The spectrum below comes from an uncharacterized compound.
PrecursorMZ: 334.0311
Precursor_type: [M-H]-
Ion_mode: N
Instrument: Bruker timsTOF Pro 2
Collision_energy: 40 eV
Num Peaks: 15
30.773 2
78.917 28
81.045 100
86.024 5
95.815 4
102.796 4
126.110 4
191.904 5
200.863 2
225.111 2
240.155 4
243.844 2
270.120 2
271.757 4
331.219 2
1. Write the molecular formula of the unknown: C13H14BrN5O
2. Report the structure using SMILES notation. Cc1ccc(C(=O)NCc2nnnn2C2CC2)cc1Br
3. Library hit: 3-bromo-N-[(1-cyclopropyl-1H-1,2,3,4-tetrazol-5-yl)methyl]-4-methylbenzamide
